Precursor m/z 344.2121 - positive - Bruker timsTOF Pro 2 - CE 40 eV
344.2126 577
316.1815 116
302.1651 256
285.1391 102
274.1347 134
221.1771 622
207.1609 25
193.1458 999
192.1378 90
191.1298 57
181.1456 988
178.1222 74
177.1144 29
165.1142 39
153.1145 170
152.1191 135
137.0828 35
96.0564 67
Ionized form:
[M+H]+
What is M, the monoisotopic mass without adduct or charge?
343.2042
Empirical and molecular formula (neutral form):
C15H29N5O2S
Parent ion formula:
C15H30N5O2S+
What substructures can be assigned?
sulfonamide, pyrrolidine
Compound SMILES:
CCn1c(N2CCC(S(=O)(=O)NC(C)C)C2)nnc1C(C)(C)C
